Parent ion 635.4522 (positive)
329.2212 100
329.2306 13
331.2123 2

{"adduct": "[2M+Na]+", "formula": "C18H30N2O2", "instrument": "Bruker timsTOF Pro 2", "collision_energy": "20 eV", "ccs": "249.9"}
